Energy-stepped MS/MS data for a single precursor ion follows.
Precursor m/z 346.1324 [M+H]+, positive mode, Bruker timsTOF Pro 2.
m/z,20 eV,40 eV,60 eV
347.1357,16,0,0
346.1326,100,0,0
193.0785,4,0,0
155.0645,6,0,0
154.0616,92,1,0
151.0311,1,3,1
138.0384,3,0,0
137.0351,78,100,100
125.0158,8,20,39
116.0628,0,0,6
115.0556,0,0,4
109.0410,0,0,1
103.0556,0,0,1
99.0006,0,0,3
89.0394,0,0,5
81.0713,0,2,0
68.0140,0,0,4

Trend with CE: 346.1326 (C18H21ClN3O2+) dominant early, 137.0351 (C6H5N2O2+) dominant late.
{"fragments": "154.0616 C6H8N3O2+, 137.0351 C6H5N2O2+, 125.0158 C7H6Cl+", "formula": "C18H20ClN3O2", "smiles": "Clc1cccc(C2CCCC(NC(=O)c3cc4n(n3)CCO4)C2)c1"}
